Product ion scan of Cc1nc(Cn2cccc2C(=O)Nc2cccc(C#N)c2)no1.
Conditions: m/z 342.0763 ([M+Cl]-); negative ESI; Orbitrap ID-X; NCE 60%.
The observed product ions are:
large (over 30%) | 41.9980 / 66.0343 / 117.0450
